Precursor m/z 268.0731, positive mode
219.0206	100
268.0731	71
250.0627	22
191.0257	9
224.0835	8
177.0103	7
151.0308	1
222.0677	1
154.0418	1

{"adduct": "[M+H]+", "neutral_mass": "267.0662", "formula": "C13H14ClNO3", "precursor_ion": "C13H15ClNO3+", "neutral_losses": "H2O (water) to 250.0627; CO2 (carbon dioxide) to 224.0835", "rdbe": "7", "smiles": "CN1C(=O)CCC(C(=O)O)C1c1cccc(Cl)c1", "instrument": "Orbitrap ID-X", "collision_energy": "NCE 20"}
